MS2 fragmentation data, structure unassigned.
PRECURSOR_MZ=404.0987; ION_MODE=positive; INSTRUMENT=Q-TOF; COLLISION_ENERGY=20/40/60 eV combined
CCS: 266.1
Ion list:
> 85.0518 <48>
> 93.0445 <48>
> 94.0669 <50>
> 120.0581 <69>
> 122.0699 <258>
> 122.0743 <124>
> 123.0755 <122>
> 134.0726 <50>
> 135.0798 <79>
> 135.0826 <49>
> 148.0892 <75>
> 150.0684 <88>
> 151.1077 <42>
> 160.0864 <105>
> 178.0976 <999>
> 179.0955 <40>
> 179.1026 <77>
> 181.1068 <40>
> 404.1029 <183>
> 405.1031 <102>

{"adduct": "[M+Na]+", "formula": "C15H19N5O5S", "groups": "sulfonamide, pyridine, morpholine, pyrimidine", "smiles": "Cn1cc(S(=O)(=O)Nc2cccnc2N2CCOCC2)c(=O)n(C)c1=O"}
